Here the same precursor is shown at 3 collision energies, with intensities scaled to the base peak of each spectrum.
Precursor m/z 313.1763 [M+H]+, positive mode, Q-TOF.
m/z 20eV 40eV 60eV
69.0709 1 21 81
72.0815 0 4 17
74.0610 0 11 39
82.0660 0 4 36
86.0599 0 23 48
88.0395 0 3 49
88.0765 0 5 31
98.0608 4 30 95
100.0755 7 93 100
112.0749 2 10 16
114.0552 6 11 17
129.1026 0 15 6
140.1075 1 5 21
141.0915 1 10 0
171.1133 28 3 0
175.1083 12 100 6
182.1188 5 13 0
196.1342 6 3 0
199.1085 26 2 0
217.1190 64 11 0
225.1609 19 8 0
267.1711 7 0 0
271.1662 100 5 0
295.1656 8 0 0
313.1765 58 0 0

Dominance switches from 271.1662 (C13H23N2O4+) to 100.0755 (C5H10NO+) across the collision energy range.
Q: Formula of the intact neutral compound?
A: C15H24N2O5
Q: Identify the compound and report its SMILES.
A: CC(=O)N(CC(=O)O)CC1CN(C(=O)C2CC(C)C2)CCO1
